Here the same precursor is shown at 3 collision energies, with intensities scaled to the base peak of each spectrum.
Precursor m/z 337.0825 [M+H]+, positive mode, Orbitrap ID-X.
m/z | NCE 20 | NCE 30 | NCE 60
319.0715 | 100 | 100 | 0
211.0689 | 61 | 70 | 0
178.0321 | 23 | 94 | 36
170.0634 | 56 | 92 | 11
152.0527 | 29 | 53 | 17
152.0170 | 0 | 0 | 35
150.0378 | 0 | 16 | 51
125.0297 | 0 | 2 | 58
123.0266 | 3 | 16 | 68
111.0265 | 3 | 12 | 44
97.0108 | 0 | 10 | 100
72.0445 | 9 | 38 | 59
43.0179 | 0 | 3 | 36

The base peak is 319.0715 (C13H14F3N2O2S+) when the collision energy is low and 97.0108 (C5H5S+) when it is high.
Neutral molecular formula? C13H15F3N2O3S
Q: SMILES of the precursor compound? C(C(=O)NCC(F)(F)F)C(=O)N1CCOC(c2cccs2)C1
